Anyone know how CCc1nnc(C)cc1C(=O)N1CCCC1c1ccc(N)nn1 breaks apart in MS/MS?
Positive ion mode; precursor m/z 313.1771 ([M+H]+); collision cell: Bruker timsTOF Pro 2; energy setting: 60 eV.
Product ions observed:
LARGE, 30-100%: 77.039; 121.077 [C7H9N2+]; 133.064; 146.072 [C8H8N3+]; 148.087 [C8H10N3+]; 149.072 [C8H9N2O+]
MEDIUM, 5-30%: 91.054; 94.066
CCS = 171.2
